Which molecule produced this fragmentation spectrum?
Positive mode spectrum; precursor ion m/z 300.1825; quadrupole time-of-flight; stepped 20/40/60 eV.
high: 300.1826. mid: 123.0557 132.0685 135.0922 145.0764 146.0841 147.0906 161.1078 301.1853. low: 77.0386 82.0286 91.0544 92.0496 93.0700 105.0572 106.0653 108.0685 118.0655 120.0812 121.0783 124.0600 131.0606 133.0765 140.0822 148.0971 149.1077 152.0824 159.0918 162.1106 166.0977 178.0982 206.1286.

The [M+H]+ assignment implies a neutral mass of 300.1825 - 1.0073 = 299.1752 Da.
Neutral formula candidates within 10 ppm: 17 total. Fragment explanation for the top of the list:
C13H22FN5O2 -1.8 ppm, 69%
C16H21N5O +2.0 ppm, 78%
C14H26N3O2P -3.5 ppm, 70%
C13H25N5OS -9.2 ppm, 69%
Preferred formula C16H21N5O -- +2.0 ppm, RDBE 9, strongest fragment support.
Peak-by-peak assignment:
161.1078 C10H13N2+, loss of C6H9N3O
146.0841 C9H10N2+, loss of C7H12N3O
145.0764 C9H9N2+, loss of C7H13N3O
135.0922 C8H11N2+, loss of C8H11N3O
133.0765 C8H9N2+, loss of C8H13N3O
132.0685 C8H8N2+, loss of C8H14N3O
123.0557 C6H7N2O+, loss of C10H15N3
The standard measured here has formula C16H21N5O and structure COc1nc(C)cc(N2CCCC(c3ccnc(C)n3)C2)n1.
